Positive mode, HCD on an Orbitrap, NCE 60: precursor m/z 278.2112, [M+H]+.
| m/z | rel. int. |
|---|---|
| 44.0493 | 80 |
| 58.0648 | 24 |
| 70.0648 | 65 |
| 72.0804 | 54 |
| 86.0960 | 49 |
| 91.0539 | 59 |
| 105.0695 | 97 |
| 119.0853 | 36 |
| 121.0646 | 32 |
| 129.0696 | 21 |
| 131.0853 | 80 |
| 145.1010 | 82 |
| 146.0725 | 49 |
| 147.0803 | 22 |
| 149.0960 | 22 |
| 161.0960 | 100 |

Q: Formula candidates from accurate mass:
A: C17H27NO2 (-0.9 ppm), C10H27N7S (-3.4 ppm), C10H24FN7O (+4.6 ppm); 4 CHNOPSFCl formulas within 5 ppm
Q: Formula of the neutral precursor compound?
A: C17H27NO2
Q: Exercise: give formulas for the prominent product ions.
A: 161.0960 C11H13O+, 145.1010 C11H13+, 131.0853 C10H11+, 105.0695 C8H9+, 91.0539 C7H7+, 72.0804 C4H10N+, 70.0648 C4H8N+, 44.0493 C2H6N+
Q: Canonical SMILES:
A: Cc1ccc(OCC(O)C(C)NC(C)C)c2c1CCC2
Q: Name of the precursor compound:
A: Zenidolol
